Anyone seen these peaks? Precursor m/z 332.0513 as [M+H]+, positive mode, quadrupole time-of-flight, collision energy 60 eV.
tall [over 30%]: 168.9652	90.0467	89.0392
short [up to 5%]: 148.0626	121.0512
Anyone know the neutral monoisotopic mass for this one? 331.0433
Which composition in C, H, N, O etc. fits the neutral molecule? C14H14BrN5
Identify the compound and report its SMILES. CCn1cnc2c(NCc3ccccc3Br)ncnc21
What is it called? N-[(2-bromophenyl)methyl]-9-ethyl-9H-purin-6-amine
